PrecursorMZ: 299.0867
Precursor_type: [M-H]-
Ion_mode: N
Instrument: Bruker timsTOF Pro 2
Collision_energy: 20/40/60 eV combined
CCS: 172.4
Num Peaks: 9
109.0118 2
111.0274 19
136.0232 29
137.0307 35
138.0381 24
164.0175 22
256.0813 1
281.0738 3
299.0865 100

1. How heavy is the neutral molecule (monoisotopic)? 300.0932
2. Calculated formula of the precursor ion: C16H15N2O2S-
3. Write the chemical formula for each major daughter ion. 281.0738 C16H13N2OS-, 164.0175 C8H6NOS-, 138.0381 C7H8NS-, 137.0307 C7H7NS-, 136.0232 C7H6NS-
4. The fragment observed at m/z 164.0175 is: C8H6NOS-
5. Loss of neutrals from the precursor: H2O (water) to 281.0738
6. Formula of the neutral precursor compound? C16H16N2O2S
7. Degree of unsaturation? 10
8. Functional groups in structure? amide; benzene ring; thiophene
9. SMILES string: Cc1ccccc1C(=O)Nc1sc2c(c1C(N)=O)CCC2
